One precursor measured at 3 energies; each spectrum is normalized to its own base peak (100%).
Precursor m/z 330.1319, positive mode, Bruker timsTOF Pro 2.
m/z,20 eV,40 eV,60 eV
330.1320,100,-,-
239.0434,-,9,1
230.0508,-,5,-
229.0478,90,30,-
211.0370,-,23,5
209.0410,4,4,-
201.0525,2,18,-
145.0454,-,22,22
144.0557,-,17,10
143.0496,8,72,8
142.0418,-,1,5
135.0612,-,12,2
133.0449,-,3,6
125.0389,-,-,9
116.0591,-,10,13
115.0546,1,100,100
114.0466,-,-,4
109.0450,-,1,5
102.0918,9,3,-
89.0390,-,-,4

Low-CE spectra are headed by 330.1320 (C16H19F3NO3+); high-CE spectra are headed by 115.0546 (C9H7+).
adduct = [M+H]+
fragments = 229.0478 C11H8F3O2+; 211.0370 C11H6F3O+; 201.0525 C10H8F3O+; 145.0454 C7H7F2O+; 143.0496 C10H7O+; 115.0546 C9H7+
formula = C16H18F3NO3
smiles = O=C(NCC1CCOC1)C1CC1c1ccccc1OC(F)(F)F
name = N-[(oxolan-3-yl)methyl]-2-[2-(trifluoromethoxy)phenyl]cyclopropane-1-carboxamide
